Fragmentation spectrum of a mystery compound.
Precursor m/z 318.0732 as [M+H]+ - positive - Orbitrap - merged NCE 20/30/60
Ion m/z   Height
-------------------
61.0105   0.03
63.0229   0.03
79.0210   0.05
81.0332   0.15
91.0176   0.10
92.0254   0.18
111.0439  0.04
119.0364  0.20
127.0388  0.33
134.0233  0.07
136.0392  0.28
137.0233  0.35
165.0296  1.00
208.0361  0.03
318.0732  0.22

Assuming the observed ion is [M+H]+, M is 318.0732 - 1.0073 = 317.0659 Da.
Exam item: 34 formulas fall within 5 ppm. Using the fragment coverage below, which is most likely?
C13H17FNO3PS +2.7 ppm, 100%
C14H11N3O6 +3.6 ppm, 97%
C12H13F2N3O3S +4.3 ppm, 100%
Fragment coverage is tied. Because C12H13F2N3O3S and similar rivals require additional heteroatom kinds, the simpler C14H11N3O6 is chosen (+3.6 ppm; RDBE 11).
Given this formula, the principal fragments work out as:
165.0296 C7H5N2O3+, loss of C7H7NO3
137.0233 C7H5O3+, loss of C7H7N3O3
136.0392 C7H6NO2+, loss of C7H6N2O4
134.0233 C7H4NO2+, loss of C7H8N2O4
119.0364 C7H5NO+, loss of C7H7N2O5
111.0439 C6H7O2+, loss of C8H5N3O4
91.0176 C6H3O+, loss of C8H9N3O5
81.0332 C5H5O+, loss of C9H7N3O5
Final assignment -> Neuraminidase-IN-1, C14H11N3O6, O=C(NN=Cc1ccc(O)c([N+](=O)[O-])c1)c1cc(O)cc(O)c1
